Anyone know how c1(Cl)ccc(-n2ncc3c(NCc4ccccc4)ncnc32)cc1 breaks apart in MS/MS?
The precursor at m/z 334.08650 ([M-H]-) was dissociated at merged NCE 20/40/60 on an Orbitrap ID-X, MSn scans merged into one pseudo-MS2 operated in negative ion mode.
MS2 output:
64.00648=8|65.01436=8|90.00971=9|175.00655=13|176.00193=2|188.00201=5|215.01293=75|216.02057=7|242.02345=100 C11H5ClN5-|334.08638=53 C18H13ClN5-
